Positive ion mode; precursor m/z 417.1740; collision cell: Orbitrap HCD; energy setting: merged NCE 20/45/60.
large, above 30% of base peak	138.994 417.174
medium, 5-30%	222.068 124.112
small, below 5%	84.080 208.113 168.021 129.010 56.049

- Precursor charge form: [M+H]+
- State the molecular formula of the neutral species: C23H26ClFN2O2
- Connectivity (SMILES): O=C(c1ccc(Cl)cc1)N1CCC(N2CCC(Oc3ccccc3F)CC2)CC1
